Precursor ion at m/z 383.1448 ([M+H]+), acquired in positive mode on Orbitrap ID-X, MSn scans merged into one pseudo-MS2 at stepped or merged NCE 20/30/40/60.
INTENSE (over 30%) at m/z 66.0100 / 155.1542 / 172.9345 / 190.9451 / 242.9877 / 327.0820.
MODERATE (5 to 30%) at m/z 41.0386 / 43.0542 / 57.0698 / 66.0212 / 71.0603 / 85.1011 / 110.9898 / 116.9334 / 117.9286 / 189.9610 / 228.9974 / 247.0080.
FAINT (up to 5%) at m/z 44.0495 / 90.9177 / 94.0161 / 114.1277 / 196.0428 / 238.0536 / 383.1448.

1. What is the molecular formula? C17H27BrN4O
2. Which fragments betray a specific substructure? 57.0698 = butyl cation
3. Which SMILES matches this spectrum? CCC(CC)CN(CCC#N)C(=O)c1nn(C(C)(C)C)cc1Br
